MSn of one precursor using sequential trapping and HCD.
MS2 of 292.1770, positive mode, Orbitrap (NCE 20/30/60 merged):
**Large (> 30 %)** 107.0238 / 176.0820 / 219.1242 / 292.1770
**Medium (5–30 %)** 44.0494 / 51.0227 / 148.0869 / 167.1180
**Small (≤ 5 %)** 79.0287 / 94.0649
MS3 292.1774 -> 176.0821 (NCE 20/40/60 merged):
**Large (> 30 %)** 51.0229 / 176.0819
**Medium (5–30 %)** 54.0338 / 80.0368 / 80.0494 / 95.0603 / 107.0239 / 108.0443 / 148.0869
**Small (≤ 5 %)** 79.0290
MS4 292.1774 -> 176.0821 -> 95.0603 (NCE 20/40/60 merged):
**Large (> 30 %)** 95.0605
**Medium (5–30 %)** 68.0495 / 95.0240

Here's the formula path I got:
C14H22N5O2+ -(C5H12N2O)-> C9H10N3O+ -(C4H3NO)-> C5H7N2+
adduct: [M+H]+
formula: C14H21N5O2
smiles: CN(C)C(=O)CN1CCC(NC(=O)c2ccnnc2)CC1
